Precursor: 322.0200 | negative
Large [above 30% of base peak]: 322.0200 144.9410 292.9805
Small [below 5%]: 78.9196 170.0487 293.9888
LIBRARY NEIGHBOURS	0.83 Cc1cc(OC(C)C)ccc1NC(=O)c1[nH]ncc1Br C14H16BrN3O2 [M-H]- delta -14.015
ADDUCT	[M-H]-
FORMULA	C13H14BrN3O2
PRECURSOR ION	C13H13BrN3O2-
FRAGMENTS	292.9805 C11H8BrN3O2-, 144.9410 C3H2BrN2-, 78.9196 Br-
DIAGNOSTIC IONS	78.9196 = bromide
SMILES	CCOc1ccc(NC(=O)c2[nH]ncc2Br)cc1C
INSTRUMENT	Bruker timsTOF Pro 2
COLLISION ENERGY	20 eV
CCS	171.6
